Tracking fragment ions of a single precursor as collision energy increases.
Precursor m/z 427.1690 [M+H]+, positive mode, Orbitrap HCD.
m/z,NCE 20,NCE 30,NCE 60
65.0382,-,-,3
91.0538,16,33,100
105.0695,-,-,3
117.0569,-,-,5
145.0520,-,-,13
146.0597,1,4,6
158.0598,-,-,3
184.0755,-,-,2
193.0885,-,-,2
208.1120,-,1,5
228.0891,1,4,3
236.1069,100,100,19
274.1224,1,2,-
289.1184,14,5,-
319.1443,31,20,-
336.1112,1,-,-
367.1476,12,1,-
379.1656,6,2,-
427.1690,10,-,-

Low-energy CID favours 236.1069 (C16H14NO+), whereas high-energy CID favours 91.0538 (C7H7+).
{"formula": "C23H26N2O4S", "class": "Organic acids and derivatives > Carboxylic acids and derivatives > Amino acids, peptides, and analogues", "smiles": "COC(=O)C(CCSC)NC(=O)Cn1ccc2cc(OCc3ccccc3)ccc21"}
